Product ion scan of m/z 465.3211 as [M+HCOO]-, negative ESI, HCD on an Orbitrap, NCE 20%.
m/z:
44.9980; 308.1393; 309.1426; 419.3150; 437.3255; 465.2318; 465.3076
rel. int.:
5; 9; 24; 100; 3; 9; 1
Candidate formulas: C27H45FS (+0.7 ppm), C19H41FN6O3 (+1.1 ppm), C26H44O4 (-2.5 ppm), C24H43F3O2 (+3.3 ppm), C17H38F2N10 (-4.8 ppm); 11 CHNOPSFCl formulas within 5 ppm. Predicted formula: C26H44O4. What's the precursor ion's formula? C27H45O6-. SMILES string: CCC1C(O)C2C3CCC(C(C)CCC(=O)O)C3(C)CCC2C2(C)CCC(O)CC12. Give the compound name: Obeticholic acid.
